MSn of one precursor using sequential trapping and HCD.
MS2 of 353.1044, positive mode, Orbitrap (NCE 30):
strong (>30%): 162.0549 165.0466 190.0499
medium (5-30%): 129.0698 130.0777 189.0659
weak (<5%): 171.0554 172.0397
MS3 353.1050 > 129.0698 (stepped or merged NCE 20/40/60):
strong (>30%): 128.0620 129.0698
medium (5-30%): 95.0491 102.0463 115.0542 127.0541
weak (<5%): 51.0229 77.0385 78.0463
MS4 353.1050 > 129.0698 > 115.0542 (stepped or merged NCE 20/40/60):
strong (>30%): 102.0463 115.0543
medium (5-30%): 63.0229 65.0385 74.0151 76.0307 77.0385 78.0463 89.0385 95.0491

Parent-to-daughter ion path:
C20H18ClN2O2+ -(C10H9ClN2O2)-> C10H9+ -(CH2)-> C9H7+
Question: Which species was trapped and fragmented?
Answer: [M+H]+
Question: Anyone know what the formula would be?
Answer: C20H17ClN2O2
Question: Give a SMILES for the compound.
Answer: O=C(NC1CC(c2cccc(Cl)c2)C1)c1cc2ccccc2c(=O)[nH]1
